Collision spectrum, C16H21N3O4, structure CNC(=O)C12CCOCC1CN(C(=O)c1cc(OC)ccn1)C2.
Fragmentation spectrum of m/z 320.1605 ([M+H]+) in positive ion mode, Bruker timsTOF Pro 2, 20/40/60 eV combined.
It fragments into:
93.022 | 8 (C5H3NO+); 108.045 | 89 (C6H6NO+);
126.056 | 4 (C6H8NO2+); 126.092 | 8 (C7H12NO+);
136.040 | 11 (C7H6NO2+); 167.119 | 14 (C9H15N2O+);
261.124 | 22 (C14H17N2O3+); 320.162 | 100 (C16H22N3O4+)
Collision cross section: 173.8
